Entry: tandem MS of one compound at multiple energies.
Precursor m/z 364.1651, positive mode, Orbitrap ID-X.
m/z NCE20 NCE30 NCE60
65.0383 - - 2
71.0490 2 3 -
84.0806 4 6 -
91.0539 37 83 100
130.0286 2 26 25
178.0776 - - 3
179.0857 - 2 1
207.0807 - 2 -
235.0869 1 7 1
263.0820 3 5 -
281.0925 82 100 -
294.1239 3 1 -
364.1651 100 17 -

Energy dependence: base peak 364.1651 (C21H22N3O3+) at low CE -> 91.0539 (C7H7+) at high CE.
{"adduct": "[M+H]+", "fragments": "130.0286 C8H4NO+; 91.0539 C7H7+", "formula": "C21H21N3O3", "smiles": "CN(C(=O)c1nn(Cc2ccccc2)c(=O)c2ccccc12)C1CCOC1"}
